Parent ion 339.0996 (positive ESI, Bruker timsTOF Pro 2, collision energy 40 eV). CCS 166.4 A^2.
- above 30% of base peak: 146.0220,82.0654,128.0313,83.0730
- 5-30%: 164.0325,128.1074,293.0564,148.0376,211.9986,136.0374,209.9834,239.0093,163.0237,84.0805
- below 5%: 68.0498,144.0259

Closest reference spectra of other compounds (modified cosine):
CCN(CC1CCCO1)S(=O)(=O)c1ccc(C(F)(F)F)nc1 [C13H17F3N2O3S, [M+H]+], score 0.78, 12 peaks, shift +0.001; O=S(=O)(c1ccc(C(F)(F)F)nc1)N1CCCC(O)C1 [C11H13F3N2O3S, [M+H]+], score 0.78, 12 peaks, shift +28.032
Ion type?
[M+H]+
Which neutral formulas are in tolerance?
C13H17F3N2O3S (+3.3 ppm), C10H17Cl2FN8 (-4.1 ppm), C18H20ClFOS (+4.7 ppm); 95 CHNOPSFCl formulas within 10 ppm
Elemental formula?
C13H17F3N2O3S
Interpreted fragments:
293.0564 C11H12F3N2O2S+; 146.0220 C6H3F3N+; 128.1074 C7H14NO+; 83.0730 C5H9N+; 82.0654 C5H8N+
Neutral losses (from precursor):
C2H6O (ethanol) to 293.0564
What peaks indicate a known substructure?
84.0805 = tetrahydropyridinium (piperidine type)
Predicted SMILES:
c1nc(C(F)(F)F)ccc1S(=O)(=O)N1CCCC(OCC)C1
